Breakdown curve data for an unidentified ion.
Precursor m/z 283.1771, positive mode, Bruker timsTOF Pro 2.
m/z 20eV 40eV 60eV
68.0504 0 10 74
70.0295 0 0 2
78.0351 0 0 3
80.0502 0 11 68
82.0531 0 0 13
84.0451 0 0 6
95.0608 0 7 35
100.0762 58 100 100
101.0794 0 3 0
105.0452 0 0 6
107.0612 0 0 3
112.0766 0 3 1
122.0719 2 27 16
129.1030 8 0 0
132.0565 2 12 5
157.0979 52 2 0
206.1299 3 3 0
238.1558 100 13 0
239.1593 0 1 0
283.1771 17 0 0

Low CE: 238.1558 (C12H20N3O2+) most intense. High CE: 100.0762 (C5H10NO+) most intense.
adduct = [M+H]+
formula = C13H22N4O3
smiles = COC1CC(C(N)=O)N(Cc2noc(C(C)(C)C)n2)C1
